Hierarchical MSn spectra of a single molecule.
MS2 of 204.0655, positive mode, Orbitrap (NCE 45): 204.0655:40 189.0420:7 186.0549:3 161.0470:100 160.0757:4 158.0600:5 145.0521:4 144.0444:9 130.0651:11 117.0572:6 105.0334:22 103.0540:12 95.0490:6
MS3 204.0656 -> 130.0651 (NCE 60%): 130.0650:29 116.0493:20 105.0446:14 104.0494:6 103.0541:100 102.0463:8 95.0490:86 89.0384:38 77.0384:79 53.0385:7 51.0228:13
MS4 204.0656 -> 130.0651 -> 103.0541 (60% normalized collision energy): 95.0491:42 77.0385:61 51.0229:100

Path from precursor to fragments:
C11H10NO3+ -(C2H2O3)-> C9H8N+ -(CHN)-> C8H7+
1. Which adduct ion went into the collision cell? [M+H]+
2. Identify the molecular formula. C11H9NO3
3. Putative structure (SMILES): c1ccccc1-c1cc(CC(=O)O)no1
